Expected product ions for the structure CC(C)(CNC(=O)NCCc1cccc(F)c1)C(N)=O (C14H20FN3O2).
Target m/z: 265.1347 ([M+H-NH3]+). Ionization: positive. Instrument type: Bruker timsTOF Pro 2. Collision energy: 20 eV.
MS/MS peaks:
265.1348,96 = C14H18FN2O2+
237.1400,84 = C13H18FN2O+
143.0822,10 = C6H11N2O2+
140.0880,9 = C8H11FN+
123.0609,26 = C8H8F+
100.0756,51 = C5H10NO+
98.0603,21 = C5H8NO+
72.0808,100 = C4H10N+
CCS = 155.1
